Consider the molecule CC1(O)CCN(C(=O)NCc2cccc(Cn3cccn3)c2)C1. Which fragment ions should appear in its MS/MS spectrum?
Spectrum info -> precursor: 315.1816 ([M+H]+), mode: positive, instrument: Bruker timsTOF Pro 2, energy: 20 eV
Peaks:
102.092 100
84.081 40
315.182 22
100.076 18
214.098 17
171.092 16
247.144 14
128.071 6
82.065 6
229.134 6
297.170 4
272.176 3
Collision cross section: 172.4
